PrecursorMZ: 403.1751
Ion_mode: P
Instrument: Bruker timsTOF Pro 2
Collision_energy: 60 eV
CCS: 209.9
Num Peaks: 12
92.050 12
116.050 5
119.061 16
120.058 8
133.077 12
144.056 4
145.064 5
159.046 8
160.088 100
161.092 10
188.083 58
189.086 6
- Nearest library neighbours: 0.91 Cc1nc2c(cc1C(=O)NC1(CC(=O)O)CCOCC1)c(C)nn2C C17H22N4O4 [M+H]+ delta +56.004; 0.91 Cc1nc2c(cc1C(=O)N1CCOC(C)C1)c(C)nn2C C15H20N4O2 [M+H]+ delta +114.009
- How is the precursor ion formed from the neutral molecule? [M+H]+
- Exact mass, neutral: 402.1667
- Neutral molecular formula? C21H21F3N4O
- Deduce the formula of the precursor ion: C21H22F3N4O+
- Structure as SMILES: Cc1nc2c(cc1C(=O)NC1CC(c3ccc(C(F)(F)F)cc3)C1)c(C)nn2C
